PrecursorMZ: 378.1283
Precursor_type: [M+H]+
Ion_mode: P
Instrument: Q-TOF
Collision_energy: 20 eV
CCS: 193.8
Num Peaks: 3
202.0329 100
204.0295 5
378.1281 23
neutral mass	377.1198
formula	C21H19N3O2S
smiles	Cc1nc(-c2cccs2)ccc1C(=O)Nc1ccccc1N1CCCC1=O
